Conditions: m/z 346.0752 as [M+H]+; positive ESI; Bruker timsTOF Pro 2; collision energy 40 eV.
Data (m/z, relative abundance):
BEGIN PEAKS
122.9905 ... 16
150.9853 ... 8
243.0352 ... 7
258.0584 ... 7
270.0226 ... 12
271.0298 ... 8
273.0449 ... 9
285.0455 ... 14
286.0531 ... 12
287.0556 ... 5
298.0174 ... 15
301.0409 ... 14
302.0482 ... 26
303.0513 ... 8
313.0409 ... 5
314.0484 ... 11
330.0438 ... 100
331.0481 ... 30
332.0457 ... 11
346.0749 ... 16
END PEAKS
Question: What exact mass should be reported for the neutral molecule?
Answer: 345.0671
Question: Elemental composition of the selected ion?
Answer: C17H16NO5S+
Question: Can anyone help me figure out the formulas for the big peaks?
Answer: 330.0438 C16H12NO5S+, 314.0484 C16H12NO4S+, 302.0482 C15H12NO4S+, 301.0409 C15H11NO4S+, 298.0174 C15H8NO4S+, 286.0531 C15H12NO3S+, 285.0455 C15H11NO3S+, 270.0226 C14H8NO3S+
Question: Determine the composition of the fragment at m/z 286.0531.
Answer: C15H12NO3S+
Question: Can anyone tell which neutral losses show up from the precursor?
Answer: CH4O (methanol) to 314.0484
Question: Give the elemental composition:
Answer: C17H15NO5S
Question: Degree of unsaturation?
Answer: 11
Question: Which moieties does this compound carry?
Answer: ester, methoxy, benzene ring, furan, thiazole
Question: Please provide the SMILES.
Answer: c1oc(-c2csc(-c3ccc(OC)c(OC)c3)n2)cc1C(=O)OC
